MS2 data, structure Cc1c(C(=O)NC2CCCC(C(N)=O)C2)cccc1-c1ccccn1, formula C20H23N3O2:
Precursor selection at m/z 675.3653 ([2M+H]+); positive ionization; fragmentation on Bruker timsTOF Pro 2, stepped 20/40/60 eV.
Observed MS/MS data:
strong (>30%): 196.077 [C13H10NO+] 338.187 [C20H24N3O2+]
medium (5-30%): 321.158 [C20H21N2O2+]
weak (<5%): 125.107 [C7H13N2+]
